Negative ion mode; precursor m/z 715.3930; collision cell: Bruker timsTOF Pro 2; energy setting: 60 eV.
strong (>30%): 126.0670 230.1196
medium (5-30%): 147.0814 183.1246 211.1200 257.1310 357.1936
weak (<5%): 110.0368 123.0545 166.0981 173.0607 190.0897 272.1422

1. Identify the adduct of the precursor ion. [2M-H]-
2. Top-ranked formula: C19H26N4O3
3. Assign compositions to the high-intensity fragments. 230.1196 C14H16NO2-, 147.0814 C10H11O-, 126.0670 C5H8N3O-
4. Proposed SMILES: c12c(O)cccc1C(C(=O)NC(C)(C)c1noc(CN(C)C)n1)CCC2
